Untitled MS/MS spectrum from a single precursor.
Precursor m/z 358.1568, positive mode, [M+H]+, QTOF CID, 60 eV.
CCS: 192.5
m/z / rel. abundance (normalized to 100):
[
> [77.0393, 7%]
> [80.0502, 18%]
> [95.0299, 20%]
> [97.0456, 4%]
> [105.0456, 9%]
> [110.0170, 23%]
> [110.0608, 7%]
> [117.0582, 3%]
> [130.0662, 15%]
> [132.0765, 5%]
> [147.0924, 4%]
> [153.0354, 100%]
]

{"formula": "C19H20FN3O3", "smiles": "CN1C(=O)CC(CNC(=O)c2ccc(OC)cc2F)C1c1ccncc1"}
